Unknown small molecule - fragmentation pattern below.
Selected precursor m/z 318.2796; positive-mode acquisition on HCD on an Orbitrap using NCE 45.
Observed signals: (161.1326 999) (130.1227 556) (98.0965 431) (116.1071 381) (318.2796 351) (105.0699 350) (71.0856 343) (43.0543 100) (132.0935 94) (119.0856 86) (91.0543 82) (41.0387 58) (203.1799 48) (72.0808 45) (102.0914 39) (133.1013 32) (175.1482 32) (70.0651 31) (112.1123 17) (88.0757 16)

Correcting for [M+H]+, the parent compound comes out at 318.2796 - 1.0073 = 317.2723 Da.
We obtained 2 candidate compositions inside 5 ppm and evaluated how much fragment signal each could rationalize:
C21H35NO +1.4 ppm, 100%
C18H36FNO2 -2.2 ppm, 54%
Most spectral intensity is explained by C21H35NO; it sits at +1.4 ppm with RDBE 5.
Candidate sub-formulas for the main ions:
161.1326 C12H17+, loss of C9H19NO
132.0935 C10H12+, loss of C11H24NO
130.1227 C7H16NO+, loss of C14H20
119.0856 C9H11+, loss of C12H25NO
116.1071 C6H14NO+, loss of C15H22
98.0965 C6H12N+, loss of C15H24O
91.0543 C7H7+, loss of C14H29NO; benzyl/tropylium
71.0856 C5H11+, loss of C16H25NO
43.0543 C3H7+, loss of C18H29NO
The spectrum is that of Amorolfine, C21H35NO, SMILES CCC(C)(C)c1ccc(CC(C)CN2CC(C)OC(C)C2)cc1.
